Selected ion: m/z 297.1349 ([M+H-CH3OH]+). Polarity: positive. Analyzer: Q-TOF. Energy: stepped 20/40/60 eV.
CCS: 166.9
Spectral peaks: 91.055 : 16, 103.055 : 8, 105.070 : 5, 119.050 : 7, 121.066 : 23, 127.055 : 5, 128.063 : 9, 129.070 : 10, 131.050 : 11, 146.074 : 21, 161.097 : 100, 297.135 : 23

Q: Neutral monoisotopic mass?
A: 328.1535
Q: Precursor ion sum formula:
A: C16H17N4O2+
Q: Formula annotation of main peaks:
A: 161.097 C11H13O+; 131.050 C9H7O+; 129.070 C10H9+; 128.063 C10H8+; 121.066 C8H9O+; 119.050 C8H7O+; 103.055 C8H7+; 91.055 C7H7+
Q: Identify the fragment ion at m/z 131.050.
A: C9H7O+
Q: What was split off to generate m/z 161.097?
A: C5H4N4O
Q: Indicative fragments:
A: 91.055 = benzyl/tropylium
Q: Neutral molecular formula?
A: C17H20N4O3
Q: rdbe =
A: 10
Q: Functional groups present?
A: methoxy, urea, benzene ring, pyrimidine
Q: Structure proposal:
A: C(NC(=O)Nc1cncnc1OC)(c1ccc(OC)cc1)C1CC1
